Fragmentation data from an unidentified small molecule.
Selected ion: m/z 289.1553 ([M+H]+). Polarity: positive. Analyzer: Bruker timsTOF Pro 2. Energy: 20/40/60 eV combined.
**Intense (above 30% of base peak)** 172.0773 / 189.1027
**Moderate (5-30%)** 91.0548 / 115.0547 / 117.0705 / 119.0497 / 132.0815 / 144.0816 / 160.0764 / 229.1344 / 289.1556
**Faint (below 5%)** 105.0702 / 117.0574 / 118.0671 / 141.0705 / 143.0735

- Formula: C16H20N2O3
- What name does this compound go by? 3-methyl-3-({[3-(4-methylphenyl)-1,2-oxazol-5-yl]methyl}amino)butanoic acid
- Which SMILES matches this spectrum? c1cc(C)ccc1-c1cc(CNC(C)(C)CC(=O)O)on1
